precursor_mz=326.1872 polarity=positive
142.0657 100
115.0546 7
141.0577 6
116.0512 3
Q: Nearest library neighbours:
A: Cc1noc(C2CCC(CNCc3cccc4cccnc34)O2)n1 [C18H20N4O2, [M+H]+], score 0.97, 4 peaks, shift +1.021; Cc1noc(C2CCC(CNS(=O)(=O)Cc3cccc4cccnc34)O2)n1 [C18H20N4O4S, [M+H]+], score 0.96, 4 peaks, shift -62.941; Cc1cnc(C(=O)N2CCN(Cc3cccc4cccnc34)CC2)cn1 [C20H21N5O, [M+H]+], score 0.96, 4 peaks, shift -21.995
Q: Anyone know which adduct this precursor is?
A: [M+H]+
Q: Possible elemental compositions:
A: C19H23N3O2 (+2.8 ppm), C13H25F2N3O4 (-4.3 ppm), C16H27ClF3N (+4.6 ppm); 27 CHNOPSFCl formulas within 10 ppm
Q: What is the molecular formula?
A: C19H23N3O2
Q: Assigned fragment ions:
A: 142.0657 C10H8N+; 141.0577 C10H7N+
Q: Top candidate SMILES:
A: CNC(=O)CC1CCN(C(=O)Cc2cccc3cccnc23)CC1
Q: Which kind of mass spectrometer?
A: Bruker timsTOF Pro 2
Q: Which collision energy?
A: 60 eV
Q: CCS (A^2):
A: 174.9
